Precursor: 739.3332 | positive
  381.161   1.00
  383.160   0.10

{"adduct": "[2M+Na]+", "formula": "C20H26N2O2S", "instrument": "Bruker timsTOF Pro 2", "collision_energy": "40 eV", "ccs": "275.1"}
